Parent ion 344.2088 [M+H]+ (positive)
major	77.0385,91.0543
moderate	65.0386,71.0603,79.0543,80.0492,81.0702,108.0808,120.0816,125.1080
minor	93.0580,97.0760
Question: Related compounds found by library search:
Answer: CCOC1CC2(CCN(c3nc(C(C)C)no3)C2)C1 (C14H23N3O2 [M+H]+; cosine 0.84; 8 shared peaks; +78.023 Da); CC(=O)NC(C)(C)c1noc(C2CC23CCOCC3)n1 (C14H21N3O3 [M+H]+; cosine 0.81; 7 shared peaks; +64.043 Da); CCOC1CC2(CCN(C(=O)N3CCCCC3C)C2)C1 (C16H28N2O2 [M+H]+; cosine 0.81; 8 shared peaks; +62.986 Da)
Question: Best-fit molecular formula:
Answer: C18H25N5O2
Question: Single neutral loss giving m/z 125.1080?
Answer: C11H13N3O2
Question: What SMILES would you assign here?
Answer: O=C(CCC1(CCC#C)N=N1)NC(C)c1nc(C2CCCCC2)no1
Question: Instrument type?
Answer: Bruker timsTOF Pro 2
Question: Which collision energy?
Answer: 60 eV
Question: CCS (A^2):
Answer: 179.5
